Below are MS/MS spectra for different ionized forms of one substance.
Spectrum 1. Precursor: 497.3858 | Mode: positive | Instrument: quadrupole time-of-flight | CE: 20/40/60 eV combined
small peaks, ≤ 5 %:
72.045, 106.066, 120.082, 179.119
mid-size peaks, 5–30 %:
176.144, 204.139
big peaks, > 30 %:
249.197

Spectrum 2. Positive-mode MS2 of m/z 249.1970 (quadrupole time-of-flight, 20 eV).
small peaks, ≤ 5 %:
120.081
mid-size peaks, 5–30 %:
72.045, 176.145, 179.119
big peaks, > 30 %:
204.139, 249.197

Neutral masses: 248.1893 from 497.3858 as [2M+H]+, 248.1897 from 249.1970 as [M+H]+.
Formula	C15H24N2O
Fragments	from the [M+H]+ precursor, 204.139 C13H18NO+; 179.119 C10H15N2O+; 176.145 C12H18N+; 72.045 C3H6NO+
Smiles	Cc1c(NCC(C)(C)C)cccc1C(=O)N(C)C
